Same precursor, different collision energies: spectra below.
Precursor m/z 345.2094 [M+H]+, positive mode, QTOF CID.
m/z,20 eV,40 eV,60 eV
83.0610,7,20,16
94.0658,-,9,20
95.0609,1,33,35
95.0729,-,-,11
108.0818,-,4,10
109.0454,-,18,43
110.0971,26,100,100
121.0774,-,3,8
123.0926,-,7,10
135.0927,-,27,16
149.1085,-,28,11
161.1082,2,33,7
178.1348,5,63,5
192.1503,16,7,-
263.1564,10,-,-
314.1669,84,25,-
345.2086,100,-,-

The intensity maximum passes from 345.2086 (C19H26FN4O+) at low energy to 110.0971 (C7H12N+) at high energy.
Annotate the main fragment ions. 314.1669 C18H21FN3O+; 110.0971 C7H12N+; 109.0454 C7H6F+; 95.0609 C5H7N2+; 83.0610 C4H7N2+. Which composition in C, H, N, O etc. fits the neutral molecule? C19H25FN4O. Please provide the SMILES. CN1CCCC(CNC(=O)Cc2ccccc2F)C1c1cncn1C.
